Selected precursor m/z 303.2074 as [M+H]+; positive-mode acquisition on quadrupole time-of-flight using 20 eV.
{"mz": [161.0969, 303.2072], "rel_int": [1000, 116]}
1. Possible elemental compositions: C11H26N8S (0.0 ppm), C18H26N2O2 (+2.3 ppm), C13H27ClN6 (+5.1 ppm), C13H26F4N2O (+6.6 ppm), C11H23FN8O (+7.4 ppm); 11 CHNOPSFCl formulas within 10 ppm
2. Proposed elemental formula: C18H26N2O2
3. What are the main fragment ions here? 161.0969 C11H13O+
4. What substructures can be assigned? amide; tertiary amine; benzene ring; piperidine
5. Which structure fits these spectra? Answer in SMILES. CNC(=O)C1CCN(Cc2ccc3c(c2)CC(C)(C)O3)CC1
